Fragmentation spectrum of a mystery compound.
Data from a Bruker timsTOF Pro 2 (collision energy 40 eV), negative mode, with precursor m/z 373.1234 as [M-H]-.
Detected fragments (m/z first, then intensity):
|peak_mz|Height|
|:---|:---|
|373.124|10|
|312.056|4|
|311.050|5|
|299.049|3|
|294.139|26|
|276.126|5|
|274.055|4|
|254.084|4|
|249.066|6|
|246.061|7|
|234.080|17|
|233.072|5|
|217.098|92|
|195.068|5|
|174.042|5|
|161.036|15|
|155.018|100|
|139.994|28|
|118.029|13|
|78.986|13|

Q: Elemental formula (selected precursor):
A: C19H21N2O4S-
Q: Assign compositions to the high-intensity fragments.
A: 217.098 C12H13N2O2-, 155.018 C7H7O2S-, 139.994 C6H4O2S-
Q: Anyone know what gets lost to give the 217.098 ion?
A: C7H8O2S
Q: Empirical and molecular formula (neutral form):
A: C19H22N2O4S
Q: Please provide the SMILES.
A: CC(C)CNC(=O)c1ccccc1NC(=O)c1ccc(S(C)(=O)=O)cc1
Q: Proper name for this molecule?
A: 2-(4-methanesulfonylbenzamido)-N-(2-methylpropyl)benzamide
